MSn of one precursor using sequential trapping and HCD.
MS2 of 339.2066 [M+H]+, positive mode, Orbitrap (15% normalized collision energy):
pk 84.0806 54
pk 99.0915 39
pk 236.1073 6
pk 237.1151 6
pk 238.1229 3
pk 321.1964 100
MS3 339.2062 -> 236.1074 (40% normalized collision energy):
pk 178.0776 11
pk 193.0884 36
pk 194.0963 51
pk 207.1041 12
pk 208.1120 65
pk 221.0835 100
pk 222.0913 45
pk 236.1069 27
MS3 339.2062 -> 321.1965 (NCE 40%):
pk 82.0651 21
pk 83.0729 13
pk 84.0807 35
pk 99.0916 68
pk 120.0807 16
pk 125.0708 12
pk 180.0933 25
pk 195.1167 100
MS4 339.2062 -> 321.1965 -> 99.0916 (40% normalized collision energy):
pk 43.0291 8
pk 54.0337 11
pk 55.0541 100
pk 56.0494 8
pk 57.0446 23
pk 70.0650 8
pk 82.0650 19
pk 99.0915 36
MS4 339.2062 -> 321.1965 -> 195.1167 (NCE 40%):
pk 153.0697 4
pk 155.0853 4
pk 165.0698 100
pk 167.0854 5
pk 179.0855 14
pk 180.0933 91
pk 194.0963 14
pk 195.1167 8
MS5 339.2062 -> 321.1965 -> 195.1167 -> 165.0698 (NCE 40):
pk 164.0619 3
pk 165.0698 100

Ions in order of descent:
C21H27N2O2+ -(C5H13NO)-> C16H14NO+
C21H27N2O2+ -(H2O)-> C21H25N2O+ -(C16H14O)-> C5H11N2+
C21H27N2O2+ -(H2O)-> C21H25N2O+ -(C6H10N2O)-> C15H15+ -(C2H6)-> C13H9+
formula: C21H26N2O2
class: Diphenylmethanes
smiles: Cc1cccc(C(O)(C(=O)NN2CCCCC2)c2cccc(C)c2)c1
name: 2-hydroxy-2,2-bis(3-methylphenyl)-N-(1-piperidinyl)acetamide
